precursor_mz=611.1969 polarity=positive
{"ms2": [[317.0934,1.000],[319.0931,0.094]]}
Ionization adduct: [2M+Na]+. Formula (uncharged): C14H18N2O3S. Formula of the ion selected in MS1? C28H36N4NaO6S2+. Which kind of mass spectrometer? Bruker timsTOF Pro 2. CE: 20 eV. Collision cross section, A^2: 231.8.
